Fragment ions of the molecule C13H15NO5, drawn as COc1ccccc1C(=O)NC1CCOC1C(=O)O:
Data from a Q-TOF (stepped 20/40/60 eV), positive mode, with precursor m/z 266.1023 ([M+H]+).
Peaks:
77.0387 242 C6H5+
79.0546 21 C6H7+
92.0260 116 C6H4O+
135.0447 999 C8H7O2+
220.0971 24 C12H14NO3+
